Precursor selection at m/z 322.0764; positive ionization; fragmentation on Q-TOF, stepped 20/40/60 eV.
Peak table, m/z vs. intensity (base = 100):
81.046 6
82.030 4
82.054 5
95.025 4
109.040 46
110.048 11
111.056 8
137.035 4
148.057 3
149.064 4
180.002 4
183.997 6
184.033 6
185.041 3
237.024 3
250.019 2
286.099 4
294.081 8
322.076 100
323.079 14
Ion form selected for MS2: [M+H]+
Formula: C15H13ClFN3O2
Annotated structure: COc1nccc(C(=O)N2CCCc3ccc(Cl)c(F)c32)n1
